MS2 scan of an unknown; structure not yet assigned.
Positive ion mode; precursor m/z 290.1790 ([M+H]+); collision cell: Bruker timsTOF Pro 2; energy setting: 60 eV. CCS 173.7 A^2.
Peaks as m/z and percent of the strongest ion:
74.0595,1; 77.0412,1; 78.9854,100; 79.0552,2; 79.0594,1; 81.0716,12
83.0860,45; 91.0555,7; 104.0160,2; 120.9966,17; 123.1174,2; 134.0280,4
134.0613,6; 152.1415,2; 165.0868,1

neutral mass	289.1712
formula	C14H27NO3S
rdbe	2
smiles	CN(C(=O)CS(C)(=O)=O)C1CCC(C(C)(C)C)CC1
name	N-(4-tert-butylcyclohexyl)-2-methanesulfonyl-N-methylacetamide
